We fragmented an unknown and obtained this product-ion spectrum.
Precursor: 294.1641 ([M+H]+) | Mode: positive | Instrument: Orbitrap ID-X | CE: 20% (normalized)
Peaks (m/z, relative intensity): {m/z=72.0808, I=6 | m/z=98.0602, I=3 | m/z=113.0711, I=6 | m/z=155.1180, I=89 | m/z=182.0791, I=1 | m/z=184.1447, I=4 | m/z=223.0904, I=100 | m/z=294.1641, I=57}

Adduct [M+H]+ -> M = 294.1641 - 1.0073 = 293.1568 Da
Within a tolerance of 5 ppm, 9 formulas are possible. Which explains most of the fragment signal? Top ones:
C12H24FN3O2S -1.7 ppm, 52%
C15H23N3OS +2.2 ppm, 99%
C13H28NO2PS -3.5 ppm, 4%
C14H25ClFNO2 +3.5 ppm, 52%
C14H28ClNOS -4.1 ppm, 4%
Taking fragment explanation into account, C15H23N3OS ranks highest (+2.2 ppm; RDBE 6).
Here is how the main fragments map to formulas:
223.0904 C11H15N2OS+, loss of pyrrolidine (C4H9N)
184.1447 C9H18N3O+, loss of C6H6S
155.1180 C8H15N2O+, loss of C7H9NS
113.0711 C5H9N2O+, loss of C10H15NS
72.0808 C4H10N+, loss of C11H14N2OS
The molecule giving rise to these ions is CC(CNC(=O)N1CCCC1)N1CCc2sccc2C1 (C15H23N3OS).
